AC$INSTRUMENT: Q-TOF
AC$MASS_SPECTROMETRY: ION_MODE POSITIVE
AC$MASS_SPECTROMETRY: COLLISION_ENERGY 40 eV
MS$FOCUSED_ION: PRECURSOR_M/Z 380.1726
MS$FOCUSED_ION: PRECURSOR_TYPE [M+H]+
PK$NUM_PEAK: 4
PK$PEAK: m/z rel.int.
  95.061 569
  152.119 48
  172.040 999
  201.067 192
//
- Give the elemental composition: C20H21N5O3
- Putative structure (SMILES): Cn1ccnc1CN(C(=O)CNC(=O)c1cnc2ccccc2c1O)C1CC1
